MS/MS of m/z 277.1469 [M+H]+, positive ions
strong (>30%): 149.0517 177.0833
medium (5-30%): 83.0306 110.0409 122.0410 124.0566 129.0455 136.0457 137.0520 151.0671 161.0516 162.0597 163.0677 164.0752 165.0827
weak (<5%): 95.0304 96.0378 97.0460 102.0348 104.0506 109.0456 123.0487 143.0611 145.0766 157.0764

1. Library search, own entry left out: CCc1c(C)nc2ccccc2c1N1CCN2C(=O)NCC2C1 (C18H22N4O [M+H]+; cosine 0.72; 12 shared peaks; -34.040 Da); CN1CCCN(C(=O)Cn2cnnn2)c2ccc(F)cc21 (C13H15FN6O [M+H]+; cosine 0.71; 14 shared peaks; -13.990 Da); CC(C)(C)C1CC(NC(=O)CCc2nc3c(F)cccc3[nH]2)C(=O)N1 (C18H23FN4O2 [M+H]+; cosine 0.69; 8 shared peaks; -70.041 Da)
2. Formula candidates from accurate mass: C14H17FN4O (+3.6 ppm), C14H25FS2 (+5.3 ppm), C17H16N4 (+7.7 ppm), C7H14F2N10 (+9.1 ppm); 16 CHNOPSFCl formulas within 10 ppm
3. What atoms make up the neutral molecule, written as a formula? C14H17FN4O
4. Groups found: urea, benzene ring, imidazole, aryl fluoride
5. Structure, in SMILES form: Cn1c(CCNC(=O)NC2CC2)nc2c(F)cccc21
6. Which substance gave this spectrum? 3-cyclopropyl-1-[2-(4-fluoro-1-methyl-1H-1,3-benzodiazol-2-yl)ethyl]urea
7. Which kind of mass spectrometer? Bruker timsTOF Pro 2
8. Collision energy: 60 eV
